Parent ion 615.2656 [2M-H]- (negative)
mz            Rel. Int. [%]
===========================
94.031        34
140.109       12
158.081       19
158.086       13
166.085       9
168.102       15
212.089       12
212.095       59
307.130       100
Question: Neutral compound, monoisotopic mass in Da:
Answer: 308.1372
Question: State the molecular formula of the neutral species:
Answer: C15H20N2O5
Question: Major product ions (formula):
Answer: 307.130 C15H19N2O5-; 212.095 C10H14NO4-; 168.102 C9H14NO2-; 158.086 C10H10N2-; 158.081 C7H12NO3-; 140.109 C8H14NO-; 94.031 C5H4NO-
Question: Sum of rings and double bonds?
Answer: 7
Question: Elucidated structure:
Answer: O=C(O)CN(C(=O)CCn1ccccc1=O)C1CCOCC1
Question: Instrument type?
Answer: Bruker timsTOF Pro 2
Question: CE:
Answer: 20/40/60 eV combined
Question: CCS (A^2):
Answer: 245.3
